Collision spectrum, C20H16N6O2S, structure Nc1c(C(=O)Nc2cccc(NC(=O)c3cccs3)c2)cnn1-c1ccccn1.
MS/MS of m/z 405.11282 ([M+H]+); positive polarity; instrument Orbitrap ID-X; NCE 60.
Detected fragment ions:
187.06152 100 (C9H7N4O+), 96.04433 62, 159.06656 23 (C8H7N4+), 94.05249 8, 120.05559 6, 78.03380 6 (C5H4N+), 132.05563 5, 105.04469 4 (C6H5N2+), 160.05055 3, 123.05523 3, 144.05569 3 (C8H6N3+), 145.06350 3 (C8H7N3+), 121.03959 2
